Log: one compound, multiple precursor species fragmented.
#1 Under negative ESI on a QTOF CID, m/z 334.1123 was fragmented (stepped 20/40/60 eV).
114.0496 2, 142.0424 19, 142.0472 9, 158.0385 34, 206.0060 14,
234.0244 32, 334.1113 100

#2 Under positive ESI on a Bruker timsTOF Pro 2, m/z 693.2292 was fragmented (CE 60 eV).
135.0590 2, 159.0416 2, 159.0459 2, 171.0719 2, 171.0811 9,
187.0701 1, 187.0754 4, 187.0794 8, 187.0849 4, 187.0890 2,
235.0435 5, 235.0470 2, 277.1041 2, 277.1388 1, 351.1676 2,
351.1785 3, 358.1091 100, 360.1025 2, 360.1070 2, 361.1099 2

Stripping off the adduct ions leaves 335.1196 from 334.1123 as [M-H]-, 335.1200 from 693.2292 as [2M+Na]+.
Assigned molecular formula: C17H21NO4S
Assign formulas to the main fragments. from the [2M+Na]+ precursor, 358.1091 C17H21NNaO4S+
Can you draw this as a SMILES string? CCOc1ccc(S(=O)(=O)NCC2CCCO2)c2ccccc12
